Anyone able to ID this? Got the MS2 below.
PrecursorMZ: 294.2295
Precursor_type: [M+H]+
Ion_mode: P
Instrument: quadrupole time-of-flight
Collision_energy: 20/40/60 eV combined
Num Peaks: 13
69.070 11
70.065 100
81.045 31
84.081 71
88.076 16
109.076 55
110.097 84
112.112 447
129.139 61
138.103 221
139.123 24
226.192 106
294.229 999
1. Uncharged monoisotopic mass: 293.2216
2. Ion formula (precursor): C15H28N5O+
3. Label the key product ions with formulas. 226.192 C12H24N3O+; 138.103 C7H12N3+; 129.139 C7H17N2+; 112.112 C7H14N+; 110.097 C7H12N+; 109.076 C6H9N2+; 84.081 C5H10N+; 70.065 C4H8N+
4. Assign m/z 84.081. C5H10N+
5. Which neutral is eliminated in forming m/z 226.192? C3H4N2
6. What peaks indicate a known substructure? 84.081 = tetrahydropyridinium (piperidine type)
7. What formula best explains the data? C15H27N5O
8. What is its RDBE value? 5
9. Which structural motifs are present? amide; secondary amine; tertiary amine; piperidine; pyrazole
10. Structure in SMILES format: CCN1CCC(NC(=O)CNC(C)Cn2cccn2)CC1
